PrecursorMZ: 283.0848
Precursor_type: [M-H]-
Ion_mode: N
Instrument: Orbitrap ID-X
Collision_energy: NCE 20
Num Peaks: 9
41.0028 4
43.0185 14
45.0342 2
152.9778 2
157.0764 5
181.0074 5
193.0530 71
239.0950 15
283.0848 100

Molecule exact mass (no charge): 284.0928
Write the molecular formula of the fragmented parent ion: C13H16ClN2O3-
Which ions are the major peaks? 239.0950 C12H16ClN2O-, 193.0530 C10H10ClN2-, 157.0764 C10H9N2-, 43.0185 C2H3O-, 41.0028 C2HO-
Which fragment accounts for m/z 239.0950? C12H16ClN2O-
In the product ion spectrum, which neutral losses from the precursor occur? CO2 (carbon dioxide) to 239.0950
Predicted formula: C13H17ClN2O3
What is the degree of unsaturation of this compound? 6
Notes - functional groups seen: carboxylic acid, pyridine, piperidine, aryl chloride
Structure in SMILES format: C1CCN(c2ncc(C(=O)O)cc2Cl)CC1OCC
